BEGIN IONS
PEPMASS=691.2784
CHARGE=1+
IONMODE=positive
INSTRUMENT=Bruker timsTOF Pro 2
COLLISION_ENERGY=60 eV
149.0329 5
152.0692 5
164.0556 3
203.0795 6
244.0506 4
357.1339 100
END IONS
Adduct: [2M+Na]+
Formula: C16H19FN4O3
Rdbe: 9
Smiles: COC1CC(CO)N(C(=O)c2cn(Cc3cccc(F)c3)nn2)C1
